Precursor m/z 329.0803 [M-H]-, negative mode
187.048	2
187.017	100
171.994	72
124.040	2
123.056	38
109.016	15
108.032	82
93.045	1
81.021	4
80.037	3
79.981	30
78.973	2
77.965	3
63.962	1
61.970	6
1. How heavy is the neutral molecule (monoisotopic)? 330.0886
2. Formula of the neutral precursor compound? C13H18N2O6S
3. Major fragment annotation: 187.017 C6H7N2O3S-; 171.994 C5H4N2O3S-; 109.016 C5H3NO2-; 81.021 C4H3NO-; 79.981 H2NO2S-; 77.965 NO2S-; 61.970 NOS-
4. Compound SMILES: COc1cncc(S(=O)(=O)NCC2(C(=O)O)CCOCC2)c1
5. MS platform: Orbitrap ID-X
6. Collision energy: NCE 60%
